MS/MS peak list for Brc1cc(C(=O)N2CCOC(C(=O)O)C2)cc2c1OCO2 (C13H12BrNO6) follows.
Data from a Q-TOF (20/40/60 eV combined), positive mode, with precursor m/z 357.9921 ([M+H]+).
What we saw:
142.949 ... 25% C5H4Br+; 198.940 ... 22% C7H4BrO2+; 226.934 ... 100% C8H4BrO3+
Ion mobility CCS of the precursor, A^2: 168.7
